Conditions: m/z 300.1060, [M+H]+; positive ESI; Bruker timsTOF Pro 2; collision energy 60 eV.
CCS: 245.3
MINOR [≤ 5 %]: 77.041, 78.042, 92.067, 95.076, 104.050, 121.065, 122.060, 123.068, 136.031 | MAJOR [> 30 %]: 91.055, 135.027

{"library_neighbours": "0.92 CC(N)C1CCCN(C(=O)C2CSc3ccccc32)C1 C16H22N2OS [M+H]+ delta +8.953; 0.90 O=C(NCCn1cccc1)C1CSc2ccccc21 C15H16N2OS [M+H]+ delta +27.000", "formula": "C17H17NO2S", "fragments": "135.027 C8H7S+; 123.068 C7H9NO+; 91.055 C7H7+", "diagnostic_ions": "91.055 = benzyl/tropylium", "smiles": "C1Sc2ccccc2C1C(=O)Nc1ccc(C)c(O)c1C"}
